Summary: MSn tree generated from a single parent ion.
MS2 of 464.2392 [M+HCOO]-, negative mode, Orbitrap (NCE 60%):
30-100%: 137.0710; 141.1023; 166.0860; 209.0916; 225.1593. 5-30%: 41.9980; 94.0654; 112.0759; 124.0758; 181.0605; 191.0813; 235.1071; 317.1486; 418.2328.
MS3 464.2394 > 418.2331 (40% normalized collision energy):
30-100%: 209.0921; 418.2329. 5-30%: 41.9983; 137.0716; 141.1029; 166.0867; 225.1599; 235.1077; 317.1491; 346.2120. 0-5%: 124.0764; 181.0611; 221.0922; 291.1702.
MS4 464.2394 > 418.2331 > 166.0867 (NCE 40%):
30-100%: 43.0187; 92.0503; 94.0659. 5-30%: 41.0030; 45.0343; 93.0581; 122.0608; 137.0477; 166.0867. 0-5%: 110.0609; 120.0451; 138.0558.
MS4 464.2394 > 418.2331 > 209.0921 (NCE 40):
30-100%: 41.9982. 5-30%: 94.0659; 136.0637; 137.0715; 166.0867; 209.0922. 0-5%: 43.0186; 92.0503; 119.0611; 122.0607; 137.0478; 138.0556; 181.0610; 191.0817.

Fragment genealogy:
C23H34N3O7- -(CH2O2)-> C22H32N3O5- -(C13H20N2O3)-> C9H12NO2-
C23H34N3O7- -(CH2O2)-> C22H32N3O5- -(C12H19NO2)-> C10H13N2O3-
FORMULA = C22H33N3O5
SMILES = CCOC(=O)c1c(C)[nH]c(C(=O)N2CCC(CC(=O)NCC3CCCO3)CC2)c1C
